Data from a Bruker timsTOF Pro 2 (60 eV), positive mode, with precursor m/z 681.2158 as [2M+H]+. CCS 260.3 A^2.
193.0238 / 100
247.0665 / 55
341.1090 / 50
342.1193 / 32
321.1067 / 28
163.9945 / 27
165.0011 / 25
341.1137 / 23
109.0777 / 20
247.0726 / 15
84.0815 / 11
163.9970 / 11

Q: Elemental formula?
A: C16H15F3N2O3
Q: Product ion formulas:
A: 84.0815 C5H10N+
Q: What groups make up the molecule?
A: amide; phenol; benzene ring; piperidine; trifluoromethyl
Q: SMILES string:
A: O=C(c1ncoc1C(F)(F)F)N1CCC(c2ccc(O)cc2)CC1
